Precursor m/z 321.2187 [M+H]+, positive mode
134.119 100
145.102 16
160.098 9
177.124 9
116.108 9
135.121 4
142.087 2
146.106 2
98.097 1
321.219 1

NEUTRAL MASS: 320.2100
FORMULA: C18H28N2O3
FRAGMENTS: 177.124 C7H17N2O3+; 160.098 C7H14NO3+; 145.102 C11H13+; 134.119 C6H16NO2+; 116.108 C6H14NO+
GROUPS: alcohol, urea, benzene ring
SMILES: Cc1ccc2c(c1)C(NC(=O)N(CC(C)O)C(C)CO)CCC2
INSTRUMENT: Bruker timsTOF Pro 2
COLLISION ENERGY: 20 eV
